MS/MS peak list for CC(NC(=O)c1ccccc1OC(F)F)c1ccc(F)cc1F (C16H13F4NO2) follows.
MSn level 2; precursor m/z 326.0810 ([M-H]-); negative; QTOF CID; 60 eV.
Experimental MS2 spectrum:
strong (>30%): 118.0278
medium (5-30%): 93.0134 [C6H2F-] 93.0330 [C6H5O-] 113.0209 [C6H3F2-] 119.0483
weak (<5%): 119.0517 136.0555 [C8H7FN-] 238.0664 [C15H9FNO-]
